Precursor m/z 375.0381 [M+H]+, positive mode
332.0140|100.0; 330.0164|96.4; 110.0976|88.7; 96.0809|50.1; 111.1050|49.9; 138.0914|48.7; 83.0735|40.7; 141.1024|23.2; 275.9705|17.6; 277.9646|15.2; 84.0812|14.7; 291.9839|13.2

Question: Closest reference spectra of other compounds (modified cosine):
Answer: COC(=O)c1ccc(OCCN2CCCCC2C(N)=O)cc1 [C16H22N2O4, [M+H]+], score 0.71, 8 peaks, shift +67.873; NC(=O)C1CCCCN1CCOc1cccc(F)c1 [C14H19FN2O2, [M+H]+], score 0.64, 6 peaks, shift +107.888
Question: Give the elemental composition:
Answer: C14H19BrN2O3S
Question: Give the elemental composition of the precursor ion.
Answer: C14H20BrN2O3S+
Question: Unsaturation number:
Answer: 6
Question: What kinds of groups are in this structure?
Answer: amide, sulfone, tertiary amine, benzene ring, piperidine, aryl bromide
Question: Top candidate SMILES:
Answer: NC(=O)C1CCCN(CCS(=O)(=O)c2ccc(Br)cc2)C1
Question: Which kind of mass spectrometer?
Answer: Bruker timsTOF Pro 2
Question: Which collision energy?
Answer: 40 eV
Question: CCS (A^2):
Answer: 177.4
